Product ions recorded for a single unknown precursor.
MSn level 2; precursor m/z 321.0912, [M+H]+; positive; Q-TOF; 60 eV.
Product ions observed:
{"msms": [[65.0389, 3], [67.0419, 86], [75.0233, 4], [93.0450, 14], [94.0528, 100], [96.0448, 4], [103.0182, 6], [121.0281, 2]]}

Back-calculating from [M+H]+, 321.0912 - 1.0073 yields a neutral mass of 320.0839 Da.
Taking C15H16N2O4S from the 79 candidates at 10 ppm (+2.6 ppm error, RDBE 9).
Subformula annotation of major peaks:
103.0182 C7H3O+, loss of C8H14N2O3S
94.0528 C5H6N2+, loss of C10H11O4S
93.0450 C5H5N2+, loss of C10H12O4S
75.0233 C6H3+, loss of C9H14N2O4S
Output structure c1cnccc1NS(=O)(=O)c1ccc(C(=O)OCCC)cc1, formula C15H16N2O4S.
